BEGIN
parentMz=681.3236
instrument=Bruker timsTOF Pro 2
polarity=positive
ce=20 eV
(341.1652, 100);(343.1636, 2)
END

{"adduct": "[2M+H]+", "formula": "C15H24N4O3S", "precursor_ion": "C30H49N8O6S2+"}
